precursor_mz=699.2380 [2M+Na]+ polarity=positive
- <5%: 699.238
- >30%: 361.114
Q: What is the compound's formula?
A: C17H17F3N2O2
Q: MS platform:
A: Bruker timsTOF Pro 2
Q: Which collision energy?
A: 20 eV
Q: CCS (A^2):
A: 248.3
